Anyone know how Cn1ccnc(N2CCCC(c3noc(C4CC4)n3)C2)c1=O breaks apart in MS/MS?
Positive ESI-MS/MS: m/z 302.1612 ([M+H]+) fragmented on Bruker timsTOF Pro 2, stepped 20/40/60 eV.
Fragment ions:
109.076	14
138.066	8
164.082	16
189.078	40
192.114	9
217.109	48
234.136	17
302.162	100
